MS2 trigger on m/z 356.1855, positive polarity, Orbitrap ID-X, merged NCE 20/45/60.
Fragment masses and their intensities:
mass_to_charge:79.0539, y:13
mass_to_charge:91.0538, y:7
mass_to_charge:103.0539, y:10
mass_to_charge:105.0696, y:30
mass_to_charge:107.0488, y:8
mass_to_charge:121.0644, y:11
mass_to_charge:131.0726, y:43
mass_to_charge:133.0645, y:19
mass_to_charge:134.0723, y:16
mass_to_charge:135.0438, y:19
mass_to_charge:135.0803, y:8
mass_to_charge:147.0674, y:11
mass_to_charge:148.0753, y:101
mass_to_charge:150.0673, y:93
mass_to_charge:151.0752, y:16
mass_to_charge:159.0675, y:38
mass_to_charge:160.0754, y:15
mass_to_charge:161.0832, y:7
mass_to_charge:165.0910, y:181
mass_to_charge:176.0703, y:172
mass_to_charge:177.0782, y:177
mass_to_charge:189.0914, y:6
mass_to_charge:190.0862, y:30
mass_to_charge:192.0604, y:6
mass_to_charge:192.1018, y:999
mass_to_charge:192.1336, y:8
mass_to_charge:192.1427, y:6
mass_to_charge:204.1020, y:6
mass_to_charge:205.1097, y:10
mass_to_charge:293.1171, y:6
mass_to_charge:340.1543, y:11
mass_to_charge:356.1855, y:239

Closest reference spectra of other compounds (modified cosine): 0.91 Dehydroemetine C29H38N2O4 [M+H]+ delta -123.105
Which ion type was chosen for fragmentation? [M+H]+
Monoisotopic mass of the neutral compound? 355.1784
Anyone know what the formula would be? C21H25NO4
Unsaturation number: 10
What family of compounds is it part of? Alkaloids and derivatives > Protoberberine alkaloids and derivatives
Structural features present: methoxy; tertiary amine; benzene ring
Suggested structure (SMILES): O(C)c1cc2c(cc1OC)CCN1Cc3c(ccc(OC)c3OC)CC21
Substance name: Rotundine
